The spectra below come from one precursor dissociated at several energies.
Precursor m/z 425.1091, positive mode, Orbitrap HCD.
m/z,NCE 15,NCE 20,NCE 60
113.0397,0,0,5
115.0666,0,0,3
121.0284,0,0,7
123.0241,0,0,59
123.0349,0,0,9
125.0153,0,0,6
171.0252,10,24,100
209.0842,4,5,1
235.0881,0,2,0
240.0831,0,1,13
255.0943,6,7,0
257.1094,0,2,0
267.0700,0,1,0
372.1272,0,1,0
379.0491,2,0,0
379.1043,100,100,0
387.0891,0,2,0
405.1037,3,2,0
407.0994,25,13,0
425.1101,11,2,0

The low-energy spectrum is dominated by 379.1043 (C19H18ClF2N2O2+), the high-energy spectrum by 171.0252 (C8H5F2O2+).
1. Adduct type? [M+H]+
2. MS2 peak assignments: 407.0994 C20H18ClF2N2O3+; 379.1043 C19H18ClF2N2O2+; 240.0831 C12H12F2NO2+; 171.0252 C8H5F2O2+; 123.0241 C7H4FO+
3. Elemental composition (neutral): C20H19ClF2N2O4
4. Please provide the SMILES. O=C(c1ccccc1OC(F)F)N1CCN(C(=O)C(O)c2ccccc2Cl)CC1
